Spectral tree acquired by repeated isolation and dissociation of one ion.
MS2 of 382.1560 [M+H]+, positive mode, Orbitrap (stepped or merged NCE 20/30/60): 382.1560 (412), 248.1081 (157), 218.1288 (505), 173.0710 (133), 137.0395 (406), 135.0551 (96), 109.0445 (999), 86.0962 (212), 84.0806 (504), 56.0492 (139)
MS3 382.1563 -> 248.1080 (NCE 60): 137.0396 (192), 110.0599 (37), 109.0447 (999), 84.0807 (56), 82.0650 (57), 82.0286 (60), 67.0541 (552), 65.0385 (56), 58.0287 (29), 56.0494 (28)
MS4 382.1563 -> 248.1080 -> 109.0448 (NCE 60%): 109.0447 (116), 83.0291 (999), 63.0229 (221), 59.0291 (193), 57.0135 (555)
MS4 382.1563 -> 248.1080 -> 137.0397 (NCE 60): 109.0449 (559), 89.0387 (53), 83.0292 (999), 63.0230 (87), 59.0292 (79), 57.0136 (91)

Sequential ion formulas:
C21H21FN3O3+ -(C7H6N2O)-> C14H15FNO2+ -(C7H9NO2)-> C7H6F+
C21H21FN3O3+ -(C7H6N2O)-> C14H15FNO2+ -(C6H9NO)-> C8H6FO+
Formula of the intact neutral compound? C21H20FN3O3. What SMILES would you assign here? O=C(C1Cc2cc(F)ccc2O1)N1CCC(n2c(=O)[nH]c3ccccc32)CC1.
